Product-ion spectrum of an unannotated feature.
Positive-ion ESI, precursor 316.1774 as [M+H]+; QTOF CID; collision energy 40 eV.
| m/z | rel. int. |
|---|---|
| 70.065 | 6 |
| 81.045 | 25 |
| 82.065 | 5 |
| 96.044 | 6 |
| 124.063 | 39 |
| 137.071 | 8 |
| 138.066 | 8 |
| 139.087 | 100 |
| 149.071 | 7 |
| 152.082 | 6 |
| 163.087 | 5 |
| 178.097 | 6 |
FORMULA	C16H21N5O2
NAME	1-(3-{[2-(dimethylamino)pyridin-3-yl]oxy}pyrrolidin-1-yl)-2-(1H-pyrazol-1-yl)ethan-1-one
SMILES	CN(C)c1ncccc1OC1CCN(C(=O)Cn2cccn2)C1
